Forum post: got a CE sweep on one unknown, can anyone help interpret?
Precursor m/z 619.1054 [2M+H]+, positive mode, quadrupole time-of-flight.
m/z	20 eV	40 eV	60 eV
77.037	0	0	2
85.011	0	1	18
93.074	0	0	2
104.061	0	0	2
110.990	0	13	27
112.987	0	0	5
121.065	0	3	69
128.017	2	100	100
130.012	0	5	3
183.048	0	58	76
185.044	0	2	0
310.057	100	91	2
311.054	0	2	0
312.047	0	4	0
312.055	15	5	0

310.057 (C14H16NO3S2+) rules the low-energy spectrum, and 128.017 (C5H6NOS+) rules the high-energy one.
- Annotated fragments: 310.057 C14H16NO3S2+, 183.048 C9H11O2S+, 128.017 C5H6NOS+, 110.990 C5H3OS+, 85.011 C4H5S+
- Predicted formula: C14H15NO3S2
- Structure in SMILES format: CC(NC(=O)c1cccs1)c1ccc(S(C)(=O)=O)cc1
- What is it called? N-[1-(4-methanesulfonylphenyl)ethyl]thiophene-2-carboxamide
